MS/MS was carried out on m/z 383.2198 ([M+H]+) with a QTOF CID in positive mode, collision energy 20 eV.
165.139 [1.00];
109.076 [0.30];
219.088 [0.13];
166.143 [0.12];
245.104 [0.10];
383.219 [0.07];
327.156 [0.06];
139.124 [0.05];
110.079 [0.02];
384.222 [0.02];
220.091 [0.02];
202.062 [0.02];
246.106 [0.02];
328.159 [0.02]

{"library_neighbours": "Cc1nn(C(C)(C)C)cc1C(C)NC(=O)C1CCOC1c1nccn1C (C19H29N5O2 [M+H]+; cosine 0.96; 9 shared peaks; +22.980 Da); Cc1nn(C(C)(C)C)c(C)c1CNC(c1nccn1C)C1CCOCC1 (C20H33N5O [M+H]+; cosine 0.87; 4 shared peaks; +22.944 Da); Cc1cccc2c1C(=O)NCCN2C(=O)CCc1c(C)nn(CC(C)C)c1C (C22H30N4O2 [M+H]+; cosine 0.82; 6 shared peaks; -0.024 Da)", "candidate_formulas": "C17H35O7P (+1.3 ppm), C20H26N6O2 (+2.1 ppm), C22H32F2OS (-4.4 ppm); 54 CHNOPSFCl formulas within 10 ppm", "formula": "C20H26N6O2", "smiles": "Cc1nn(C(C)(C)C)cc1C(C)NC(=O)CCc1nc(-c2ccccn2)no1"}
